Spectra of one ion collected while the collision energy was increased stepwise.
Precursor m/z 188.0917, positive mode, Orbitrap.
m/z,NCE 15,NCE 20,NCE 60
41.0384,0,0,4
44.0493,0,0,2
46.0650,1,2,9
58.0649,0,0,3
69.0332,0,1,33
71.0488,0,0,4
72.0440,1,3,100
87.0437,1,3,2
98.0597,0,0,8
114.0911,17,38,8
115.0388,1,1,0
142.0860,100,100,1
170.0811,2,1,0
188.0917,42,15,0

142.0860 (C7H12NO2+) rules the low-energy spectrum, and 72.0440 (C3H6NO+) rules the high-energy one.
Adduct	[M+H]+
Fragments	142.0860 C7H12NO2+, 114.0911 C6H12NO+, 72.0440 C3H6NO+, 69.0332 C4H5O+
Formula	C8H13NO4
Smiles	CN(C)C(=O)C1CCC(C(=O)O)O1
